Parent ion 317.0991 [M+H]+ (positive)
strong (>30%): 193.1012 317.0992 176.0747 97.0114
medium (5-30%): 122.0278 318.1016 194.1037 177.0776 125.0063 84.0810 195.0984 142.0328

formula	C13H20N2O3S2
precursor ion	C13H21N2O3S2+
fragments	193.1012 C7H17N2O2S+; 176.0747 C7H14NO2S+; 97.0114 C5H5S+
smiles	CCS(=O)(=O)N1CCC(NC(=O)Cc2cccs2)CC1
instrument	Bruker timsTOF Pro 2
collision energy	20 eV
ccs	167.3
